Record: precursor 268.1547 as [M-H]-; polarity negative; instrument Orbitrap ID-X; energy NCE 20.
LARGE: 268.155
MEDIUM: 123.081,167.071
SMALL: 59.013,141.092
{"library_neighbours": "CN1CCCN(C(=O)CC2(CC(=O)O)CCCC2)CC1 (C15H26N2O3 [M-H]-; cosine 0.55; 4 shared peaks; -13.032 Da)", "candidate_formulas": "C9H24ClN5O2 (+0.5 ppm), C8H24N5O3P (+1.1 ppm), C15H24FNS (+2.3 ppm), C14H23NO4 (-2.7 ppm), C7H20FN7O3 (+3.0 ppm); 6 CHNOPSFCl formulas within 5 ppm", "formula": "C14H23NO4", "fragments": "167.071 C9H11O3-, 123.081 C8H11O-", "smiles": "CC1COCCN1C(=O)CC1(CC(=O)O)CCCC1"}
